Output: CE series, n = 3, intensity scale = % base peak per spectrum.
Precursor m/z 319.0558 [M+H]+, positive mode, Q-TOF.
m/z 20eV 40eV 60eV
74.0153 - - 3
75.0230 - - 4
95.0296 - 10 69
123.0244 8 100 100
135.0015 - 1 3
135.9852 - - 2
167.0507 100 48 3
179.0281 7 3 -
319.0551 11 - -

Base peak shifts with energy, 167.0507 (C9H8FO2+) first, then 123.0244 (C7H4FO+) at the top of the ramp.
Main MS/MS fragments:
167.0507 C9H8FO2+; 123.0244 C7H4FO+; 95.0296 C6H4F+
What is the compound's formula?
C15H11FN2O3S
Output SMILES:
O=C(OCCn1cnc2ccsc2c1=O)c1ccc(F)cc1
